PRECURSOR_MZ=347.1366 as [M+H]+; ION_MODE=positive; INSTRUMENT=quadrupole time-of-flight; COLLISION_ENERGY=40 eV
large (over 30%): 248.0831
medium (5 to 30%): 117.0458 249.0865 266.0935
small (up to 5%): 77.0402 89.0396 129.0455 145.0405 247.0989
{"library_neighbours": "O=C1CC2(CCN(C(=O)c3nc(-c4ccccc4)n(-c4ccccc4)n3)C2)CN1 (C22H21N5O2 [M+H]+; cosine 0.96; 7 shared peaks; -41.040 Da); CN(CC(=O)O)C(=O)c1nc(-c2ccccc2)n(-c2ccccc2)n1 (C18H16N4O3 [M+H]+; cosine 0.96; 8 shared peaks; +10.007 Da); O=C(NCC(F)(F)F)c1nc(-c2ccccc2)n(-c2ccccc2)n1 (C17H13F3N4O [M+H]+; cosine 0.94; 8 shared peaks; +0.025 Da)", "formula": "C17H14N8O", "smiles": "O=C(NCc1nnn[nH]1)c1nc(-c2ccccc2)n(-c2ccccc2)n1"}
